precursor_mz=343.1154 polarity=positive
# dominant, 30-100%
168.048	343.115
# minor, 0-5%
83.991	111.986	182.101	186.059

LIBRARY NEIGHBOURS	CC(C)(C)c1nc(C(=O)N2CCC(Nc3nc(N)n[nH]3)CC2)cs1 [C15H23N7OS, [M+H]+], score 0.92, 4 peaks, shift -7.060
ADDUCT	[M+H]+
CANDIDATE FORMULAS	C13H27O4PS2 (-2.1 ppm), C15H22N2O3S2 (+2.7 ppm), C16H15FN6S (+5.3 ppm); 85 CHNOPSFCl formulas within 10 ppm
FORMULA	C15H22N2O3S2
GROUPS	amide, sulfone, thiazole
SMILES	C(C=C)N(C(=O)c1csc(C(C)(C)C)n1)C1CCS(=O)(=O)C1
NAME	2-tert-butyl-N-(1,1-dioxo-1lambda6-thiolan-3-yl)-N-(prop-2-en-1-yl)-1,3-thiazole-4-carboxamide
INSTRUMENT	Bruker timsTOF Pro 2
COLLISION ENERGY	20/40/60 eV combined
CCS	175.7
